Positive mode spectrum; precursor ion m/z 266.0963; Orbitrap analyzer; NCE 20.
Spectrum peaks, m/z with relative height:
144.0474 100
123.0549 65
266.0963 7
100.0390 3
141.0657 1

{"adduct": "[M]+", "formula": "C12H16N3O2S+", "groups": "alcohol; thiazole; pyrimidine", "smiles": "Cc1ncc(C[n+]2csc(CCO)c2C)c(=O)[nH]1", "name": "Oxythiamine"}
